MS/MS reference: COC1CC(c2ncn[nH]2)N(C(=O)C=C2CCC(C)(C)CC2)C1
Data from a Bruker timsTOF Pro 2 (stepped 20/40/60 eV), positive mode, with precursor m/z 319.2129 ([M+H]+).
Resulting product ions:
70.0409;3 <C2H4N3+>
79.0551;3 <C6H7+>
81.0340;2 <C5H5O+>
81.0708;15 <C6H9+>
91.0548;3 <C7H7+>
100.0763;5 <C5H10NO+>
107.0863;11 <C8H11+>
109.1021;2 <C8H13+>
120.0567;6 <C6H6N3+>
123.1179;5 <C9H15+>
137.0833;7 <C6H9N4+>
151.1128;65 <C10H15O+>
169.1097;100 <C7H13N4O+>
319.2130;47 <C17H27N4O2+>
Collision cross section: 182.4
